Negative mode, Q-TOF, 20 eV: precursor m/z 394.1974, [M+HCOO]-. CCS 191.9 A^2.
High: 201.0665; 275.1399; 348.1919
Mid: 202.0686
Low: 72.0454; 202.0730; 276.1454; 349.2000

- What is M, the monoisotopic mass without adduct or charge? 349.2002
- From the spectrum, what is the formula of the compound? C18H27N3O4
- NEUTRAL_LOSSES: CH2O2 (formic acid from the adduct) to 348.1919
- Structural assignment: CNC(=O)CC1(O)CCCN(C(=O)c2cccnc2OCC(C)C)C1
